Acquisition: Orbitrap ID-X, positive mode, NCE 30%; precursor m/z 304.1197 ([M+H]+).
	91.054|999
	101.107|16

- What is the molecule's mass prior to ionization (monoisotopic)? 303.1120
- Possible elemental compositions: C17H13N5O (+1.4 ppm), C14H14FN5O2 (-2.4 ppm), C8H22ClN5O3S (-2.5 ppm), C10H23Cl2N3O3 (+2.6 ppm); 19 CHNOPSFCl formulas within 5 ppm
- Based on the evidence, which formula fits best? C17H13N5O
- Identify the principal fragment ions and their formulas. 91.054 C7H7+
- Proposed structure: O=c1c2nnn(Cc3ccccc3)c2ncn1-c1ccccc1
- What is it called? 3-benzyl-6-phenyl-3,6-dihydro-7H-[1,2,3]triazolo[4,5-d]pyrimidin-7-one
